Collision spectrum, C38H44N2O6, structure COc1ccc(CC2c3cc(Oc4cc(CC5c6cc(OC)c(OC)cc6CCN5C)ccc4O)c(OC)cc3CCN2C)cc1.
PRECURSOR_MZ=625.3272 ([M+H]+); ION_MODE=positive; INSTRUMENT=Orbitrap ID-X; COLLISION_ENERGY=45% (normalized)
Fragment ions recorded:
- INTENSE (>30%): 206.118
- MODERATE (5-30%): 121.065; 135.080; 176.107; 189.091; 266.131
- FAINT (<5%): 58.065; 151.075; 165.091; 174.091; 175.099; 191.094; 254.131
